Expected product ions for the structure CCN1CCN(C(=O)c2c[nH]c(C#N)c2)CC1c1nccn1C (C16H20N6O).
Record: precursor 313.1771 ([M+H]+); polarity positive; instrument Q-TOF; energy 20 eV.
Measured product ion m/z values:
BEGIN PEAKS
231.1245; 100% "C12H15N4O+"
83.0608; 57% "C4H7N2+"
313.1772; 27% "C16H21N6O+"
113.1080; 6% "C6H13N2+"
112.1006; 5% "C6H12N2+"
END PEAKS
Collision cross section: 175.7
